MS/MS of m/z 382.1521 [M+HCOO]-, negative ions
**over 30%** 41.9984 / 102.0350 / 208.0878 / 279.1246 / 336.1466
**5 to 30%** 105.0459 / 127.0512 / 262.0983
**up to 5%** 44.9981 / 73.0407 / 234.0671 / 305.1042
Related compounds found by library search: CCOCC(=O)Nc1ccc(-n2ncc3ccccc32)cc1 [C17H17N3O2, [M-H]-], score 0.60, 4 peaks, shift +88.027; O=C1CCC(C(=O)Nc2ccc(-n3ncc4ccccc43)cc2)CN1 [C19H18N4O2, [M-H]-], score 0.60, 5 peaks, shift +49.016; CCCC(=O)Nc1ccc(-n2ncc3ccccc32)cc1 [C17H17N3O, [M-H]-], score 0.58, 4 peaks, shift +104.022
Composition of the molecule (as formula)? C18H19N5O2
Which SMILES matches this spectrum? CNC(=O)NCCC(=O)Nc1ccc(-n2ncc3ccccc32)cc1
Which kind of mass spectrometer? Orbitrap ID-X, MSn scans merged into one pseudo-MS2
Energy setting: NCE 15/20/40/60 merged
